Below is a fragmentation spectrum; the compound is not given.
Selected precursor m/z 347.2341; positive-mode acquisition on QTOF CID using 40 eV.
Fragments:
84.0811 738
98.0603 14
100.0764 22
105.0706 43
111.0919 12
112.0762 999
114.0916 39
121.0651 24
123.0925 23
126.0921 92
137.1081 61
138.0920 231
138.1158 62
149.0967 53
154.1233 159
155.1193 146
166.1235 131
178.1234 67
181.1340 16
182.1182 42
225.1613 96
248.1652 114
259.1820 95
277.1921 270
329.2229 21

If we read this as [M+H]+, the neutral should be 347.2341 - 1.0073 = 346.2268 Da.
Within 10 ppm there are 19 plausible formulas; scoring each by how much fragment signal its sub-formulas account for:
C20H30N2O3 +3.4 ppm, 100%
C14H31N6O2P +6.4 ppm, 100%
C13H27FN8O2 +7.9 ppm, 100%
Fragment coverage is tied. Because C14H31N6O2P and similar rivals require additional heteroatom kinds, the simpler C20H30N2O3 is chosen (+3.4 ppm; RDBE 7).
Peak-by-peak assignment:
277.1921 C16H25N2O2+, loss of C4H6O
248.1652 C15H22NO2+, loss of C5H9NO
225.1613 C12H21N2O2+, loss of C8H10O
166.1235 C10H16NO+, loss of C10H15NO2
155.1193 C8H15N2O+, loss of C12H16O2
154.1233 C9H16NO+, loss of C11H15NO2
138.0920 C8H12NO+, loss of C12H19NO2
112.0762 C6H10NO+, loss of C14H21NO2
84.0811 C5H10N+, loss of C15H21NO3; tetrahydropyridinium (piperidine type)
Substructures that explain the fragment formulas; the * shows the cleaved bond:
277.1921 *N1CCCC(C(=O)NCCOc2c(C)cccc2C)C1
225.1613 *CCNC(=O)C1CCCN(C(=O)C(C)C)C1
166.1235 *NCCOc1c(C)cccc1C
155.1193 *CCNC(=O)C1CCCN(*)C1
Name: N-[2-(2,6-dimethylphenoxy)ethyl]-1-(2-methylpropanoyl)piperidine-3-carboxamide; Formula: C20H30N2O3; SMILES: Cc1cccc(C)c1OCCNC(=O)C1CCCN(C(=O)C(C)C)C1
